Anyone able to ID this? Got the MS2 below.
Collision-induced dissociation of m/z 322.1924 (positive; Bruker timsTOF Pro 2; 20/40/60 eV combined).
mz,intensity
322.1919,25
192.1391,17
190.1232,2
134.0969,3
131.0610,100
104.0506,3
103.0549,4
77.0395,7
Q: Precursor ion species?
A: [M+H]+
Q: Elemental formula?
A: C20H23N3O
Q: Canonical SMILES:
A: CC1COC(c2ccccc2)C(C)N1Cc1ccc2cn[nH]c2c1
